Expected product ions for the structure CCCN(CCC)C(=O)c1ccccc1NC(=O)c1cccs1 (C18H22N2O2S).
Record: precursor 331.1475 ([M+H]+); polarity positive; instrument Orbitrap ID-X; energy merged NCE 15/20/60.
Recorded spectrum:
>30%: 102.1274 [C6H16N+] 110.9896 [C5H3OS+] 146.0233 [C8H4NO2+] 230.0274 [C12H8NO2S+]. 5-30%: 60.0805 [C3H10N+]. <5%: 90.0335 [C6H4N+].
